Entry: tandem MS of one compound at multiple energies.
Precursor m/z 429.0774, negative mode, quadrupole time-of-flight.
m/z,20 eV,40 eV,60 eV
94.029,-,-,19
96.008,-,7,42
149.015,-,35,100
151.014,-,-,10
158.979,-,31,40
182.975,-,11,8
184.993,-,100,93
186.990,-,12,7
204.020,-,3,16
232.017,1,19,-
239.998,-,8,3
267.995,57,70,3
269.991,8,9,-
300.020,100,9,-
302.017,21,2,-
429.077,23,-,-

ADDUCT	[M-H]-
FRAGMENTS	300.020 C13H12Cl2NO3-; 267.995 C12H8Cl2NO2-; 232.017 C12H7ClNO2-; 184.993 C9H7Cl2-; 158.979 C7H5Cl2-; 94.029 C5H4NO-
FORMULA	C22H20Cl2N2O3
SMILES	COC(=O)C(Cc1c[nH]c2ccccc12)NC(=O)C1CC1c1ccc(Cl)cc1Cl
